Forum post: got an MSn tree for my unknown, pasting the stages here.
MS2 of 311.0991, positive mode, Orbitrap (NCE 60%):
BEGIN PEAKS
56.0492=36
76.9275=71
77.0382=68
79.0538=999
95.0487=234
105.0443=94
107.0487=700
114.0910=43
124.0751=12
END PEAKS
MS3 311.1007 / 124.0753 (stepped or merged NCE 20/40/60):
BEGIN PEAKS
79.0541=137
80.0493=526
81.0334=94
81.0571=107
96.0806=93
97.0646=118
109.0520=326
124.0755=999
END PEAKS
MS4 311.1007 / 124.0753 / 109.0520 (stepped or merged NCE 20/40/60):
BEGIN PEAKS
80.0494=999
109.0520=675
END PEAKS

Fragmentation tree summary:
C15H14F3N2O2+, minus C8H4F3NO gives C7H10NO+, minus CH3 gives C6H7NO+
Precursor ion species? [M+H-H2O]+. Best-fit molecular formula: C15H15F3N2O3. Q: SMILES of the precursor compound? O=C(NCCC(O)c1ccco1)Nc1ccc(C(F)(F)F)cc1.
